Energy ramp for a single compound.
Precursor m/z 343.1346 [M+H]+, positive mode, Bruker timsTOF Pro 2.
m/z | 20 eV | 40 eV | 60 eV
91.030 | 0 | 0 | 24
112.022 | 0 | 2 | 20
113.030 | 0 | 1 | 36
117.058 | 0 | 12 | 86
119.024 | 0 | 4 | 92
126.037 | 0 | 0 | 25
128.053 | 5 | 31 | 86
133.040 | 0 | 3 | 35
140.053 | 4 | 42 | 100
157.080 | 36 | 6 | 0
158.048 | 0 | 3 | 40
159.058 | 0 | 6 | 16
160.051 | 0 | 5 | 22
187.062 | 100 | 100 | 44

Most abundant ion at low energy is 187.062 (C9H7N4O+); at high energy it is 140.053 (C7H10NS+).
FORMULA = C16H18N6OS
SMILES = N(CC(C)c1nc(C)cs1)C(=O)Nc1ccc(-n2cccn2)nc1
